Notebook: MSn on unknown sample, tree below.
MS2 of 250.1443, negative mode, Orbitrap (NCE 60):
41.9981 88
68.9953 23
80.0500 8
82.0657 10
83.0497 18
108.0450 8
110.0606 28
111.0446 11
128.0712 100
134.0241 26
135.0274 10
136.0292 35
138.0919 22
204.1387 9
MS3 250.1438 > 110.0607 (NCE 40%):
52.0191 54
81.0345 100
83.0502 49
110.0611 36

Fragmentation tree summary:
C14H20NO3- -(C8H12O2)-> C6H8NO-
adduct	[M-H]-
formula	C14H21NO3
smiles	O=C(NC1(C(=O)O)CCCC1)C1CC12CCCC2
